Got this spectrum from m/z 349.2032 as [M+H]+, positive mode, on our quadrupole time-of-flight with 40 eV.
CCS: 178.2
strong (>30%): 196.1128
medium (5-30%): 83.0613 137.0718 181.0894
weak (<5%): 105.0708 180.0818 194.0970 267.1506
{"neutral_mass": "348.1950", "precursor_ion": "C21H25N4O+", "fragments": "196.1128 C14H14N+; 181.0894 C13H11N+; 137.0718 C7H9N2O+; 83.0613 C4H7N2+", "formula": "C21H24N4O", "rdbe": "12", "groups": "amide, benzene ring, pyridine, pyrazole", "smiles": "Cc1ccc(CC(NC(=O)CCn2cc(C)cn2)c2ccccn2)cc1"}
